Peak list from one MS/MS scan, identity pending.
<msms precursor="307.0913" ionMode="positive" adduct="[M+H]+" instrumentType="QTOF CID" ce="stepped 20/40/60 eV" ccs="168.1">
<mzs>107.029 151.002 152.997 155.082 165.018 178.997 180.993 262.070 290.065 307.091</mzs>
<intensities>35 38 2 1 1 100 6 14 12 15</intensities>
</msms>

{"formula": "C15H15FN2O2S", "smiles": "C(=O)(c1cc2c(F)cccc2s1)N1CCC(C(N)=O)CC1", "name": "1-(4-fluoro-1-benzothiophene-2-carbonyl)piperidine-4-carboxamide"}
